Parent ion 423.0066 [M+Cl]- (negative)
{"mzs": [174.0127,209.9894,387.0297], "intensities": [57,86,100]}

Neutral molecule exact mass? 388.0372. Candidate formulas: C15H12ClF3N4OS (-0.1 ppm), C17H10ClFN4O4 (-0.7 ppm), C11H13F4N4O3PS (-2.6 ppm), C19H17O3PS2 (+3.9 ppm), C14H10F2N2O9 (+4.5 ppm); 117 CHNOPSFCl formulas within 5 ppm. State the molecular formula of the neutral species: C15H12ClF3N4OS. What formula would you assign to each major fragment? 387.0297 C15H11ClF3N4OS-. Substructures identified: urea; piperidine; pyrrolidine; thiophene; pyrimidine; trifluoromethyl; aryl chloride. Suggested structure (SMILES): O=C(Nc1cnc(-c2ccc(Cl)s2)nc1)N1CC2CC2(C(F)(F)F)C1. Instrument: Orbitrap ID-X. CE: NCE 20/60 merged.
